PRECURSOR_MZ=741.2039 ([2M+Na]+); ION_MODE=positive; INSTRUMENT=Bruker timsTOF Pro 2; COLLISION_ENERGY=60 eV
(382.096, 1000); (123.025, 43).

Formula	C21H14FN3O2
Fragments	382.096 C21H14FN3NaO2+
